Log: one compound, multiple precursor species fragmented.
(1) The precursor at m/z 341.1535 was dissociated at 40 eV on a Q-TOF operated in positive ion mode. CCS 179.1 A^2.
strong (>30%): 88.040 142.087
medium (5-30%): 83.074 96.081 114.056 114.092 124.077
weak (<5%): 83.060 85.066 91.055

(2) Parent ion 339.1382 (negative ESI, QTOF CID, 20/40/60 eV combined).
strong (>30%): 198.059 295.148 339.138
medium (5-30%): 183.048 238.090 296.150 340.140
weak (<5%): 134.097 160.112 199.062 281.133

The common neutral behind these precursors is 340.1462 from 341.1535 as [M+H]+, 340.1455 from 339.1382 as [M-H]-.
What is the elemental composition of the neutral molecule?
C16H24N2O4S
What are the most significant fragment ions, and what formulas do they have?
from the [M-H]- precursor, 295.148 C15H23N2O2S-; 281.133 C14H21N2O2S-; 238.090 C12H16NO2S-; 198.059 C9H12NO2S-; 183.048 C9H11O2S-
Structure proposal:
CCCc1ccccc1S(=O)(=O)NC1CCN(CC(=O)O)CC1
